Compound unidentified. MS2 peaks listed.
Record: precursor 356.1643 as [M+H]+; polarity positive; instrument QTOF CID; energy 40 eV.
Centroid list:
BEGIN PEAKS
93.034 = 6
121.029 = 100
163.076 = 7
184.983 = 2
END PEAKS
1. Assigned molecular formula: C16H25N3O4S
2. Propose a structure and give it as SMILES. CC(C)Oc1ccc(C(=O)N2CCN(S(=O)(=O)N(C)C)CC2)cc1
